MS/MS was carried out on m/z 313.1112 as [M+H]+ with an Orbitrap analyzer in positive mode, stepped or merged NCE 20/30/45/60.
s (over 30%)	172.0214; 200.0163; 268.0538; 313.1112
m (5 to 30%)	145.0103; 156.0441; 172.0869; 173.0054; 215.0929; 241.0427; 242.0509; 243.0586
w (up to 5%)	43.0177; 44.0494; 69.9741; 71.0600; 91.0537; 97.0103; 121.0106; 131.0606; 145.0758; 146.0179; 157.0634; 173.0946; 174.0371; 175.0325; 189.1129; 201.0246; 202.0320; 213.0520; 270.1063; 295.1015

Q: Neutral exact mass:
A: 312.1045
Q: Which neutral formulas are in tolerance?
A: C16H16N4OS (-1.8 ppm), C8H18ClFN8S (-2.7 ppm), C17H22Cl2O (-2.7 ppm), C11H19F2N2O4P (-3.6 ppm); 23 CHNOPSFCl formulas within 5 ppm
Q: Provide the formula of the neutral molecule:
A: C16H16N4OS
Q: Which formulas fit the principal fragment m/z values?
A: 268.0538 C14H10N3OS+; 242.0509 C13H10N2OS+; 241.0427 C13H9N2OS+
Q: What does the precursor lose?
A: C2H7N (dimethylamine or ethylamine) to 268.0538
Q: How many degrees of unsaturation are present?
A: 11
Q: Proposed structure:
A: Cc1nc2sc(-c3ccccc3)cc2c(=O)n1N=CN(C)C
